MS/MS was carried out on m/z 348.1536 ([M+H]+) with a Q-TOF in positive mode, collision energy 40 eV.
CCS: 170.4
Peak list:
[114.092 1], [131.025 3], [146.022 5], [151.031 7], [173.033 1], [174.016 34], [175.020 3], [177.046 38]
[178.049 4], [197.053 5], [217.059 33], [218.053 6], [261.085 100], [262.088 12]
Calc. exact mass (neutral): 347.1457. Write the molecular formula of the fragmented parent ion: C15H21F3N3O3+. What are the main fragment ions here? 261.085 C11H12F3N2O2+; 217.059 C9H8F3N2O+; 197.053 C9H7F2N2O+; 174.016 C7H3F3NO+; 146.022 C6H3F3N+. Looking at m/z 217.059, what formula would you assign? C9H8F3N2O+. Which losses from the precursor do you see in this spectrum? C4H9NO (morpholine) to 261.085. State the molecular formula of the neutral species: C15H20F3N3O3. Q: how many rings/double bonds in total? 6. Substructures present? amide; alcohol; tertiary amine; pyridine; morpholine; trifluoromethyl. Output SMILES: O=C(c1cccnc1C(F)(F)F)N(CCO)CCN1CCOCC1.
